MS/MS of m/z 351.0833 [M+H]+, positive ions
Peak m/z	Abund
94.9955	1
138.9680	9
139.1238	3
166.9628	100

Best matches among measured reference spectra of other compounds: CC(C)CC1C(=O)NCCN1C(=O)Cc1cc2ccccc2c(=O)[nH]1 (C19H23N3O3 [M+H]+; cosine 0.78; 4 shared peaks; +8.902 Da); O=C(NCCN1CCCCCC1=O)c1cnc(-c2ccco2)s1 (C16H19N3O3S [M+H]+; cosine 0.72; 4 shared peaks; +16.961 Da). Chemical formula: C16H18N2O3S2. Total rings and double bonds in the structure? 9. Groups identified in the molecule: carboxylic acid; amide; tertiary amine; piperazine; thiophene. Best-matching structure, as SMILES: O=C(O)C(C1CC1)N1CCN(C(=O)c2cc3sccc3s2)CC1. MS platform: Bruker timsTOF Pro 2. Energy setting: 40 eV. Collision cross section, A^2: 185.7.
